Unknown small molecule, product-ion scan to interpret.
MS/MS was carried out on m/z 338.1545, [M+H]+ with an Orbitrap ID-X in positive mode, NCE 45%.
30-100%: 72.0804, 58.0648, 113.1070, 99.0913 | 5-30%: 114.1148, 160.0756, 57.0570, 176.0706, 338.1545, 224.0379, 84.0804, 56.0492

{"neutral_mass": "337.1460", "precursor_ion": "C16H24N3O3S+", "fragments": "114.1148 C6H14N2+, 113.1070 C6H13N2+, 99.0913 C5H11N2+, 72.0804 C4H10N+, 58.0648 C3H8N+", "formula": "C16H23N3O3S", "rdbe": "7", "groups": "lactam; tertiary amine; sulfonamide; benzene ring; piperazine", "smiles": "C1CCC(=O)N1c1ccc(S(=O)(=O)N2CCN(CC)CC2)cc1"}
